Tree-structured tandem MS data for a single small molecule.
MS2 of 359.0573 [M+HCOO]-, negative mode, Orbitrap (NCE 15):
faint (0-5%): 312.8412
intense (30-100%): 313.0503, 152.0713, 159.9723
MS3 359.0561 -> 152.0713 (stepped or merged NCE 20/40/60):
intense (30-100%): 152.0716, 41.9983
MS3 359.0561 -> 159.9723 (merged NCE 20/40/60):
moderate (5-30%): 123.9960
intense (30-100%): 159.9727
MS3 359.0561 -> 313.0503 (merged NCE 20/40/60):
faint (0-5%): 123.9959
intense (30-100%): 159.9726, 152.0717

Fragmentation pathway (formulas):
C15H17Cl2N2O4- -(C7H7Cl2NO2)-> C8H10NO2-
C15H17Cl2N2O4- -(C9H13NO4)-> C6H4Cl2N-
C15H17Cl2N2O4- -(CH2O2)-> C14H15Cl2N2O2-
What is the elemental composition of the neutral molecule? C14H16Cl2N2O2. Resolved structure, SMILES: NC(=O)C1CCCCC1C(=O)Nc1ccc(Cl)c(Cl)c1. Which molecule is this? Lu AF21934.
